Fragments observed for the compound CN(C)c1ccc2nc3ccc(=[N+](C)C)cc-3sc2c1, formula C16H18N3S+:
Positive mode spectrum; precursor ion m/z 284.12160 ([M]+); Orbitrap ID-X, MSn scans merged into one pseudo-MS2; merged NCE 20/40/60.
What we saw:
196.02134,5;
197.02916,5;
224.04010,10;
225.04792,10;
239.06347,4;
240.07125,12;
241.07904,13;
252.05861,28;
253.06644,3;
268.08984,70;
269.09772,3;
284.12120,100
